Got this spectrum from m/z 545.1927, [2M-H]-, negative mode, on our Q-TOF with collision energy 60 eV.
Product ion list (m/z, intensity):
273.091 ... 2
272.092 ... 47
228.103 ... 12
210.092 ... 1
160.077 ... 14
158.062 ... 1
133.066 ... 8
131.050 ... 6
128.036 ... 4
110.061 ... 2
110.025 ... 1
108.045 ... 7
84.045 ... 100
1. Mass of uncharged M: 273.1001
2. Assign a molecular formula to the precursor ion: C30H29N2O8-
3. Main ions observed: 272.092 C15H14NO4-, 228.103 C14H14NO2-, 160.077 C10H10NO-, 133.066 C9H9O-, 131.050 C9H7O-, 128.036 C5H6NO3-, 108.045 C6H6NO-, 84.045 C4H6NO-
4. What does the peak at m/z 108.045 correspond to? C6H6NO-
5. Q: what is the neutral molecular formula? C15H15NO4
6. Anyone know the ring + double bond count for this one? 9
7. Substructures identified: carboxylic acid, amide, benzene ring, furan
8. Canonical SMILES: Cc1c(CNC(=O)C2CC2C(=O)O)oc2ccccc12
9. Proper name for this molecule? 2-{[(3-methyl-1-benzofuran-2-yl)methyl]carbamoyl}cyclopropane-1-carboxylic acid
